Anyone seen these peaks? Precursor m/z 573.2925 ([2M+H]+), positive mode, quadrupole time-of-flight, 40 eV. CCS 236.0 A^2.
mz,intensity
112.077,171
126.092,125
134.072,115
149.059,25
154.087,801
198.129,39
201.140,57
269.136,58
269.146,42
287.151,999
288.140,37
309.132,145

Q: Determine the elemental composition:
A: C15H18N4O2
Q: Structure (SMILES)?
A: CC(=O)N1CCCC(C(=O)Nc2ccc3c[nH]nc3c2)C1
